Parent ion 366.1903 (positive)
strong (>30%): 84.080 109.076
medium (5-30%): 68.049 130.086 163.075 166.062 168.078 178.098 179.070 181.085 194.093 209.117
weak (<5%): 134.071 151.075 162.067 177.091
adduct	[M+H]+
neutral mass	365.1838
candidate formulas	C19H27NO6 (-2.2 ppm), C15H29ClFN5S (+3.8 ppm), C12H27N7O4S (-4.1 ppm), C23H27NOS (+4.6 ppm); 18 CHNOPSFCl formulas within 5 ppm
formula	C19H27NO6
fragments	209.117 C12H17O3+, 194.093 C11H14O3+, 181.085 C10H13O3+, 179.070 C10H11O3+, 178.098 C11H14O2+, 168.078 C9H12O3+, 130.086 C6H12NO2+, 84.080 C5H10N+
diagnostic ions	84.080 = tetrahydropyridinium (piperidine type)
groups	carboxylic acid; amide; methoxy; benzene ring; piperidine
smiles	CCC(C(=O)N1CCCCC1C(=O)O)c1cc(OC)c(OC)c(OC)c1
instrument	Orbitrap ID-X
collision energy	60% (normalized)
